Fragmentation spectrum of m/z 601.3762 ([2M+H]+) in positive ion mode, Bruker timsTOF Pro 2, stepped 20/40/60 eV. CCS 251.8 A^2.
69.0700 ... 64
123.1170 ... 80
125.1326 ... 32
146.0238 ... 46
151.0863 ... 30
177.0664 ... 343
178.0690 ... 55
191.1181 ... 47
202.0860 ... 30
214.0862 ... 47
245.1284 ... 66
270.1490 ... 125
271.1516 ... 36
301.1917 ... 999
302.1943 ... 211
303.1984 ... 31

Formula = C18H24N2O2
Fragments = 301.1917 C18H25N2O2+, 270.1490 C17H20NO2+, 245.1284 C14H17N2O2+, 214.0862 C13H12NO2+, 191.1181 C11H15N2O+, 177.0664 C9H9N2O2+, 123.1170 C9H15+, 69.0700 C5H9+
Rdbe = 8
Smiles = CNC(=O)c1cccc(NC(=O)C2C(C=C(C)C)C2(C)C)c1
